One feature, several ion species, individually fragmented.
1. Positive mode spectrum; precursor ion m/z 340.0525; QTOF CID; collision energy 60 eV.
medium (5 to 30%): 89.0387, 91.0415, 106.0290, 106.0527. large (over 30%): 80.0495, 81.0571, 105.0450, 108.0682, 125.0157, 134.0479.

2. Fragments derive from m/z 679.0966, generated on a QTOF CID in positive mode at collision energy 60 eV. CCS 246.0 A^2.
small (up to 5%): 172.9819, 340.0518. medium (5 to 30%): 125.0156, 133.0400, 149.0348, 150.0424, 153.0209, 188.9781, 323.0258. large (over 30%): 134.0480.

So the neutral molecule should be 339.0452 from 340.0525 as [M+H]+, 339.0447 from 679.0966 as [2M+H]+.
Which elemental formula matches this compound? C14H14ClN3O3S
Major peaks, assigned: from the [2M+H]+ precursor, 340.0518 C14H15ClN3O3S+, 172.9819 C7H6ClOS+, 133.0400 C7H5N2O+, 125.0156 C7H6Cl+
Suggested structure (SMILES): Cc1ccc(S(=O)(=O)Nc2cccc(NC(N)=O)c2)cc1Cl
Library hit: [3-(3-chloro-4-methylbenzenesulfonamido)phenyl]urea
